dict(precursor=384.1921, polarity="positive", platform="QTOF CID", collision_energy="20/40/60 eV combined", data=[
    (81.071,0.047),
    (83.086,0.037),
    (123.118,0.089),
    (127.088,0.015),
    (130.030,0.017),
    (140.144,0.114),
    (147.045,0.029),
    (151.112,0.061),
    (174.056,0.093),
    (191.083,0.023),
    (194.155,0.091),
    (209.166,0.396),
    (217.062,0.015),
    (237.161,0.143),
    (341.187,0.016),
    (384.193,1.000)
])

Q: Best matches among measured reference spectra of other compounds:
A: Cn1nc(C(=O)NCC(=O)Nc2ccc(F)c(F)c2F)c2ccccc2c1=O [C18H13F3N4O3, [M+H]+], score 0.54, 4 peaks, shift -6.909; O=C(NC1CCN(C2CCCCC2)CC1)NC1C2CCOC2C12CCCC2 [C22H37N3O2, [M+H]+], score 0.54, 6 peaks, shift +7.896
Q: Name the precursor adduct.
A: [M+H]+
Q: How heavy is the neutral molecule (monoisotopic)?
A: 383.1845
Q: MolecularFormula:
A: C21H25N3O4
Q: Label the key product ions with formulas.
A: 237.161 C13H21N2O2+; 209.166 C12H21N2O+; 140.144 C9H18N+
Q: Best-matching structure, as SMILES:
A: CC1CC(C)(C)CC2(C1)NC(=O)N(CCN1C(=O)c3ccccc3C1=O)C2=O
